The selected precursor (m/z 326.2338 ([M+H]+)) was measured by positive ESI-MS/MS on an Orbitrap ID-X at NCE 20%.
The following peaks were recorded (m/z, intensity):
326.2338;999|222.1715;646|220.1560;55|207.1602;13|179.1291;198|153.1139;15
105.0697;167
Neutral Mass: 325.2266
Precursor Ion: C19H28N5+
Fragments: 222.1715 C11H20N5+, 220.1560 C11H18N5+, 179.1291 C9H15N4+, 105.0697 C8H9+
Formula: C19H27N5
Rdbe: 9
Groups: tertiary amine, benzene ring, piperazine, pyrimidine
Smiles: Cc1cc(N(C)C)nc(N2CCN(C(C)c3ccccc3)CC2)n1
